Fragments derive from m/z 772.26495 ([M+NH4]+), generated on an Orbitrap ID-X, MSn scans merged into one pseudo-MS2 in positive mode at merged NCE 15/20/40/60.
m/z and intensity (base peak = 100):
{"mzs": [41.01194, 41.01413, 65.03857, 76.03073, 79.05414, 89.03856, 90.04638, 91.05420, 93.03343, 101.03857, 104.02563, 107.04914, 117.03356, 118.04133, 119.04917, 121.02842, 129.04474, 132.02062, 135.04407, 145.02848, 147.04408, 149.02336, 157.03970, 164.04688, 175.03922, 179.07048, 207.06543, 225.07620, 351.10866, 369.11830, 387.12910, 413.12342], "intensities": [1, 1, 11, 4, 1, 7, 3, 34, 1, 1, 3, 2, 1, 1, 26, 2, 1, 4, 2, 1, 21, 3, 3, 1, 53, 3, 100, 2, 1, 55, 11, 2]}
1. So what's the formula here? C34H42O19
2. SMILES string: c1c(C=CC(=O)OC2C(O)C(CO)OC2(CO)OC2OC(COC(=O)C=Cc3cc(OC)c(O)c(OC)c3)C(O)C(O)C2O)cc(OC)c(O)c1OC
3. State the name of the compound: 3',6-Disinapoylsucrose
4. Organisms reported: Polygala tenuifolia, Raphanus sativus, among others
